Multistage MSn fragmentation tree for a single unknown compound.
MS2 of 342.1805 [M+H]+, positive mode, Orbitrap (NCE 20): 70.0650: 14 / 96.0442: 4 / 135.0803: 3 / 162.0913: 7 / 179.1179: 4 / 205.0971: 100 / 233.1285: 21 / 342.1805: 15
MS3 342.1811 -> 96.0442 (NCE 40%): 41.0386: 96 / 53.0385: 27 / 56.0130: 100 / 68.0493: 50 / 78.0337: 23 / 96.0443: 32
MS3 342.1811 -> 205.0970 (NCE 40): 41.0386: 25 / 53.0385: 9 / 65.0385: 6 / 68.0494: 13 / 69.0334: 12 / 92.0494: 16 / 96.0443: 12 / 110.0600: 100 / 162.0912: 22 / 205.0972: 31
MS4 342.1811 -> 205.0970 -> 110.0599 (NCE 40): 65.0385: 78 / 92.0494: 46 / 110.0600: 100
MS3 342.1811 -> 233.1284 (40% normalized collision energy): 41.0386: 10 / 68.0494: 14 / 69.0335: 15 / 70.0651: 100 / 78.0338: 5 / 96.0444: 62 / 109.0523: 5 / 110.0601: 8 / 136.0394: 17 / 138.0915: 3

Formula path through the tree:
C19H24N3O3+ -(C14H18N2O2)-> C5H6NO+
C19H24N3O3+ -(C8H11NO)-> C11H13N2O2+ -(C5H5NO)-> C6H8NO+
C19H24N3O3+ -(C6H7NO)-> C13H17N2O2+
- MolecularFormula: C19H23N3O3
- Deduced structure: CCOc1ccccc1NC(=O)N1CCC(Oc2ccc(C)cn2)C1
